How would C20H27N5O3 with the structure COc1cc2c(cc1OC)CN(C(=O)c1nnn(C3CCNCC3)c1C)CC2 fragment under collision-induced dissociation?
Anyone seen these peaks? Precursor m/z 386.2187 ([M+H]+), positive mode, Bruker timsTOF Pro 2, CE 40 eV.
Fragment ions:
82.066 57
84.046 13
84.082 38
136.076 17
176.072 7
177.079 7
192.103 100
194.118 8
